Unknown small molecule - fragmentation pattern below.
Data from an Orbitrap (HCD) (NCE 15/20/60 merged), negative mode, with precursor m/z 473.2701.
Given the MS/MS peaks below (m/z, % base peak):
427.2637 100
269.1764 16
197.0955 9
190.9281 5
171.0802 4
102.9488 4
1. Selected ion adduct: [M+HCOO]-
2. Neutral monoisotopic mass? 428.2722
3. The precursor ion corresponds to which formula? C24H37N6O2S-
4. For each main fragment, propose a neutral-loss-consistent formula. 427.2637 C23H35N6S-, 171.0802 C10H9N3-
5. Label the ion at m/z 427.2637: C23H35N6S-
6. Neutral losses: CH2O2 (formic acid from the adduct) to 427.2637
7. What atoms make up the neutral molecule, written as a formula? C23H36N6S
8. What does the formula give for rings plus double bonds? 9
9. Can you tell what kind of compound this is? Piperazines
10. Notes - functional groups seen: tertiary amine, aniline nitrogen, benzene ring, pyridine, piperazine
11. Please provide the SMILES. CCN(CC)CCNC(=S)Nc1ccc2nc(N3CCN(CC)CC3)cc(C)c2c1
12. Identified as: D-I03
